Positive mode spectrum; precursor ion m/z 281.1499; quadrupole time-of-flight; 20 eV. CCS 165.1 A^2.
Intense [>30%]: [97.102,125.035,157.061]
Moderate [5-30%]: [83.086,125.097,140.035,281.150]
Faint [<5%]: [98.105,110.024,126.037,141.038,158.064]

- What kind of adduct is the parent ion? [M+H]+
- Monoisotopic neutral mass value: 280.1423
- Formula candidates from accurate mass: C14H20N2O4 (+1.1 ppm), C9H21ClN6O2 (+4.2 ppm), C17H19F3 (-4.5 ppm); 18 CHNOPSFCl formulas within 10 ppm
- Composition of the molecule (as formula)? C14H20N2O4
- SMILES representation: c1(CNC(=O)CC2(C)CCCC2)ocnc1C(=O)OC
- Which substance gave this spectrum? methyl 5-{[2-(1-methylcyclopentyl)acetamido]methyl}-1,3-oxazole-4-carboxylate
